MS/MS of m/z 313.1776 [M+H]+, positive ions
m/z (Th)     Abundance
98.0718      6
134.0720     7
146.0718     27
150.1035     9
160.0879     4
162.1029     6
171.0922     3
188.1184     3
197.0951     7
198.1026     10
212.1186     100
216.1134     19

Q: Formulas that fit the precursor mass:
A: C16H20N6O (+1.5 ppm), C15H25ClN4O (-4.4 ppm), C13H26F2N2O2S (+6.5 ppm), C11H26FN4O3P (-7.5 ppm), C18H29ClS (+7.9 ppm); 29 CHNOPSFCl formulas within 10 ppm
Q: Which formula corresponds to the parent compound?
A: C16H20N6O
Q: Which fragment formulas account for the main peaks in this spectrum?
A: 216.1134 C12H14N3O+, 212.1186 C13H14N3+, 146.0718 C8H8N3+
Q: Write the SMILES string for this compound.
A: Cc1ccnc(N2CCCC(O)(Cc3nncn3C)C2)c1C#N
Q: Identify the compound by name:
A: 2-{3-hydroxy-3-[(4-methyl-4H-1,2,4-triazol-3-yl)methyl]piperidin-1-yl}-4-methylpyridine-3-carbonitrile
Q: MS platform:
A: Bruker timsTOF Pro 2
Q: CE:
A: 40 eV
Q: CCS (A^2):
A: 169.7
